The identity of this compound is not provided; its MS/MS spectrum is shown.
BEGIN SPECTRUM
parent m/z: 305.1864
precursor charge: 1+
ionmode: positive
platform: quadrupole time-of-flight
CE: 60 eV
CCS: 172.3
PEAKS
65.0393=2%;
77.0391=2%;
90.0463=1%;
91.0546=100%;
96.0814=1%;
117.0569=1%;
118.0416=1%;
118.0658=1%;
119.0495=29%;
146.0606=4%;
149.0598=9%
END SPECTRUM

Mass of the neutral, [M+H]+ basis: 305.1864 - 1.0073 = 304.1791 Da
For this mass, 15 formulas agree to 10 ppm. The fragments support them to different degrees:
C10H24N8OS -0.8 ppm, 76%
C17H24N2O3 +1.4 ppm, 100%
C11H25N6O2P +4.8 ppm, 71%
C10H21FN8O2 +6.5 ppm, 71%
C15H21FN6 -6.7 ppm, 94%
With C17H24N2O3, the peak at m/z 149.0598 becomes C9H9O2+; with C15H21FN6 it stays unassigned.
The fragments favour C17H24N2O3 (+1.4 ppm; RDBE 7).
Identify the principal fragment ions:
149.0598 C9H9O2+, loss of C8H16N2O
146.0606 C9H8NO+, loss of C8H17NO2
119.0495 C8H7O+, loss of C9H18N2O2
91.0546 C7H7+, loss of C10H18N2O3; benzyl/tropylium
The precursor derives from N-[(4-cyclopropylmorpholin-2-yl)methyl]-2-(methoxymethyl)benzamide (C17H24N2O3), SMILES COCc1ccccc1C(=O)NCC1CN(C2CC2)CCO1.
Without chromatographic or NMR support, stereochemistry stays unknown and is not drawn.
